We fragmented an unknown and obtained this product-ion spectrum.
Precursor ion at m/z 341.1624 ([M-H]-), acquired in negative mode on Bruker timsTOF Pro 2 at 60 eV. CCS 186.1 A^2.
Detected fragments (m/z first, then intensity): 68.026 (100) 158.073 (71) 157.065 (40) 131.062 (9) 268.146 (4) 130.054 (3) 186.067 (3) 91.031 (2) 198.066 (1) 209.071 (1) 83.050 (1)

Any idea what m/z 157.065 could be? C11H9O-. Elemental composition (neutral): C18H22N4O3. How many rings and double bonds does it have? 10. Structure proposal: Cc1cc(C(=O)N2CCCC(CC(=O)O)CC2)ccc1-n1cncn1.
